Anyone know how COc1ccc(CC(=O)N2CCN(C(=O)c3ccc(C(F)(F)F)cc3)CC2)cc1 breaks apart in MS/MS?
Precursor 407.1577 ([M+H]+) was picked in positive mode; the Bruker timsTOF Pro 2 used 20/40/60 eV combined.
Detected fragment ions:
Large, 30-100%: 121.065 [C8H9O+], 173.022 [C8H4F3O+], 259.106 [C12H14F3N2O+] | Medium, 5-30%: 145.026 [C7H4F3+], 216.064 [C10H9F3NO+], 407.159 [C21H22F3N2O3+] | Small, 0-5%: 77.039 [C6H5+], 91.054 [C7H7+]
